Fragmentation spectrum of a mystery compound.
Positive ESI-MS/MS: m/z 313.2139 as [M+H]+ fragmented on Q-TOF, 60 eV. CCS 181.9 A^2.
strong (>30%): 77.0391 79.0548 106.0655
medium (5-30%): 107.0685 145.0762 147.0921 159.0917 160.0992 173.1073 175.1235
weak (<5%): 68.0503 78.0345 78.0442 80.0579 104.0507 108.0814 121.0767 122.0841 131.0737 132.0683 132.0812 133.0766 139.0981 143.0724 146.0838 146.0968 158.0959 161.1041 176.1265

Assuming [M+H]+, subtracting the adduct gives 313.2139 - 1.0073 = 312.2066 Da for the neutral.
Note: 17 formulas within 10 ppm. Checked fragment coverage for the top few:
C17H24N6 +1.2 ppm, 95%
C14H25FN6O -2.4 ppm, 89%
C14H28N6S -9.6 ppm, 86%
C17H24N6 accounts for the largest share of fragment intensity and is selected (+1.2 ppm, RDBE 9).
Observed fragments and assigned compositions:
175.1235 C11H15N2+, loss of C6H10N4
173.1073 C11H13N2+, loss of C6H12N4
160.0992 C10H12N2+, loss of C7H13N4
159.0917 C10H11N2+, loss of C7H14N4
147.0921 C9H11N2+, loss of C8H14N4
146.0968 C10H12N+, loss of C7H13N5
145.0762 C9H9N2+, loss of C8H16N4
106.0655 C7H8N+, loss of C10H17N5
77.0391 C6H5+, loss of C11H20N6
Pieces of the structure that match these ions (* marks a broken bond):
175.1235 *Cc1ccc(C)nc1N1CCCC1
173.1073 *Cc1ccc(C)nc1N1CCCC1
160.0992 *c1ccc(C)nc1N1CCCC1
159.0917 *c1ccc(C)nc1N1CCCC1
We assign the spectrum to N2,N2-dimethyl-N4-{[6-methyl-2-(pyrrolidin-1-yl)pyridin-3-yl]methyl}pyrimidine-2,4-diamine, formula C17H24N6, SMILES CN(C)c1nccc(NCc2ccc(C)nc2N2CCCC2)n1.
